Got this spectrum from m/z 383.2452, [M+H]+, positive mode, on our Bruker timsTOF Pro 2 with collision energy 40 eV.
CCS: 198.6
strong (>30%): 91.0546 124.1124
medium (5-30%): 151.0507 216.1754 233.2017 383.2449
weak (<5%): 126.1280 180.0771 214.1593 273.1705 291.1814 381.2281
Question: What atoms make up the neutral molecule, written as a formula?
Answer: C22H30N4O2
Question: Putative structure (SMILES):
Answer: C1CN(Cc2ccccc2)CCC1(CC)CNC(=O)c1c(C)c(C)n[nH]c1=O
